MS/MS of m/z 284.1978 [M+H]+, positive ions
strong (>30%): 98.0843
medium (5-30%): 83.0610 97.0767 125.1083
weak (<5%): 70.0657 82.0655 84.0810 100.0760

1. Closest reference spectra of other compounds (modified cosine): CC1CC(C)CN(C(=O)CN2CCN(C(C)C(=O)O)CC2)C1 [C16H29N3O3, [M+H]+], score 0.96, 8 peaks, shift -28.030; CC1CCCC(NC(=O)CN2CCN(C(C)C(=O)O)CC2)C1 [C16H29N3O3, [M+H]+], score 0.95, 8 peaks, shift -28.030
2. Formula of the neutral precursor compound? C14H25N3O3
3. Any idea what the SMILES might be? N1(C(C)C(=O)O)CCN(CC(=O)N2CCCCC2)CC1
4. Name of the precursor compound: 2-{4-[2-oxo-2-(piperidin-1-yl)ethyl]piperazin-1-yl}propanoic acid
5. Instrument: Bruker timsTOF Pro 2
6. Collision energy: 60 eV
7. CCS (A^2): 170.6
